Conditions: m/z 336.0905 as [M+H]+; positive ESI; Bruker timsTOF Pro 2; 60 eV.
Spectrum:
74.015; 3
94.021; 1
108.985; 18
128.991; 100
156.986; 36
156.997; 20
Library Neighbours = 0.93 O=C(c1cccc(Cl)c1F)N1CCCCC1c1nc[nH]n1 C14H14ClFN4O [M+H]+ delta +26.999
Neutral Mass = 335.0837
Formula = C16H15ClFN3O2
Fragments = 156.986 C7H3ClFO+; 128.991 C6H3ClF+
Name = 5-[1-(4-chloro-3-fluorobenzoyl)pyrrolidin-3-yl]-3-cyclopropyl-1,2,4-oxadiazole
Smiles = O=C(c1ccc(Cl)c(F)c1)N1CCC(c2nc(C3CC3)no2)C1
